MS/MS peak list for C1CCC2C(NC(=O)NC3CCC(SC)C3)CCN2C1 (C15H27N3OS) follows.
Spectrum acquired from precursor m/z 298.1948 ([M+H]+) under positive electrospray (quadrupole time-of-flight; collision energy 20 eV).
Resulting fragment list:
# +++ (>30%)
141.139 [C8H17N2+]; 298.196 [C15H28N3OS+]
# ++ (5-30%)
124.113 [C8H14N+]; 167.118 [C9H15N2O+]
